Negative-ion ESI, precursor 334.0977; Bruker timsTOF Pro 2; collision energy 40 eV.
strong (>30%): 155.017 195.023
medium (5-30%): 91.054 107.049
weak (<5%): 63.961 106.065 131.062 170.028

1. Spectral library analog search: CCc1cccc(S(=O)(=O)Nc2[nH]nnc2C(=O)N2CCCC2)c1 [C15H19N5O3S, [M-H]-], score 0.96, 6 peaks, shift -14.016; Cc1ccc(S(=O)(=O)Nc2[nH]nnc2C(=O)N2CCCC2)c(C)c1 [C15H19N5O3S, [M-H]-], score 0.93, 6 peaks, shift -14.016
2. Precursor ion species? [M-H]-
3. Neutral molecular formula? C14H17N5O3S
4. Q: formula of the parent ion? C14H16N5O3S-
5. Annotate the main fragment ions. 170.028 C7H8NO2S-, 155.017 C7H7O2S-, 91.054 C7H7-
6. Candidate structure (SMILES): Cc1cccc(S(=O)(=O)Nc2[nH]nnc2C(=O)N2CCCC2)c1
